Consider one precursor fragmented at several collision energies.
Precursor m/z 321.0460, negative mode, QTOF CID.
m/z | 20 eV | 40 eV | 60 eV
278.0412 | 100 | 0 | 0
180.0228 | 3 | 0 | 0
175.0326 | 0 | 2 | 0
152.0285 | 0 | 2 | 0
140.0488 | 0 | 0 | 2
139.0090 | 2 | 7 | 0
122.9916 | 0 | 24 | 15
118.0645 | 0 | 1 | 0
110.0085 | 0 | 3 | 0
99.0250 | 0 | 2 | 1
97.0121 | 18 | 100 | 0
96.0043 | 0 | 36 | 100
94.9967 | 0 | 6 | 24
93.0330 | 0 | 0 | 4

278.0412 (C14H13ClNOS-) dominates at low energy and 96.0043 (C5H4S-) at high energy.
Adduct: [M-H]-
Fragments: 278.0412 C14H13ClNOS-, 122.9916 C6H3OS-, 97.0121 C5H5S-, 96.0043 C5H4S-, 94.9967 C5H3S-
Formula: C15H15ClN2O2S
Smiles: CC(NC(=O)Cc1cccs1)(C(N)=O)c1cccc(Cl)c1
